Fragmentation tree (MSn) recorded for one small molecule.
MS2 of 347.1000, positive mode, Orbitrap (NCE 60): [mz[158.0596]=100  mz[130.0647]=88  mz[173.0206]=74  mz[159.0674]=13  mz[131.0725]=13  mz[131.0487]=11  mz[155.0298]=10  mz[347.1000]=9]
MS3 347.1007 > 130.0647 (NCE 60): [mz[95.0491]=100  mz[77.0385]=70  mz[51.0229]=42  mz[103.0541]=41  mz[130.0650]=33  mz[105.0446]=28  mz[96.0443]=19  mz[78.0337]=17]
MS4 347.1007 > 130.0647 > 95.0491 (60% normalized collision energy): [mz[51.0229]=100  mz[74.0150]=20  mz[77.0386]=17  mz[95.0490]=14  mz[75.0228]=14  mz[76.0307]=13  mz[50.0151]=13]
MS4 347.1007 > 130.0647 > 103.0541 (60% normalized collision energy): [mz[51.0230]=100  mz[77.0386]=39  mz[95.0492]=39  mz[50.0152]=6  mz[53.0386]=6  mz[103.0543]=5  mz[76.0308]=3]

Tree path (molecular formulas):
C18H14F3N2O2+ -(C9H6F3NO2)-> C9H8N+ -(CHN)-> C8H7+
adduct	[M+H]+
formula	C18H13F3N2O2
smiles	O=C(NCc1ccc(-c2ccco2)nc1)c1cccc(C(F)(F)F)c1
